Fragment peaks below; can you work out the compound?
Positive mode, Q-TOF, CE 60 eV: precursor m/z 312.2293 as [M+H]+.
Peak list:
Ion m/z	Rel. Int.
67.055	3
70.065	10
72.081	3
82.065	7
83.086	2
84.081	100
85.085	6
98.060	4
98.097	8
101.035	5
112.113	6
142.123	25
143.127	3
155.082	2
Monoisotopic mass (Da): 311.2209
Going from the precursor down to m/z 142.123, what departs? C8H14N2O2
Which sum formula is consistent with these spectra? C16H29N3O3
Predicted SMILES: CC1COC(C)(C)CN1CC(=O)NC(=O)NC1CCCCC1
